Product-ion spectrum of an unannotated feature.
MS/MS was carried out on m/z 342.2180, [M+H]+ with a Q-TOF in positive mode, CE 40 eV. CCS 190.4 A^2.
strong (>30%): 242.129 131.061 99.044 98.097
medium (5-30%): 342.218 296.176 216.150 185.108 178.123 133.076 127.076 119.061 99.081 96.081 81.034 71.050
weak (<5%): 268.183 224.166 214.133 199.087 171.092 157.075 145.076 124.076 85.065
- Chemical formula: C20H27N3O2
- Connectivity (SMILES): c1ccc2c(c1)ncn2CC1CCCN(C(=O)C2CC(OCC)C2)C1
